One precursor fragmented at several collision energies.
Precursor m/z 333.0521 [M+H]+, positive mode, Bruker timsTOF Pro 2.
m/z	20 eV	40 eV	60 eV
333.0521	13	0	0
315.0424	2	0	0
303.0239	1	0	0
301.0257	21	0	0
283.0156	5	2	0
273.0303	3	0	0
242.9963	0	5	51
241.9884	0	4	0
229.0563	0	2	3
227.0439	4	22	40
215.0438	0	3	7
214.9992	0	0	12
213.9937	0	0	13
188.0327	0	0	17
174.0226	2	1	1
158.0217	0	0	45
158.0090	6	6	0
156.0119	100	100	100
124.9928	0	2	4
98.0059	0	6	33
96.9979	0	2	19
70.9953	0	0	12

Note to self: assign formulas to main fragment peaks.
301.0257 C12H8F3N2O2S+, 227.0439 C10H9F2N2S+, 188.0327 C8H5F3NO+, 158.0217 C7H3F3N+, 156.0119 C6H6NO2S+, 98.0059 C4H4NS+, 96.9979 C4H3NS+
Formula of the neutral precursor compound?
C13H11F3N2O3S
Give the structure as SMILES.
COCc1nc(C(=O)Nc2cc(C(F)(F)F)ccc2O)cs1
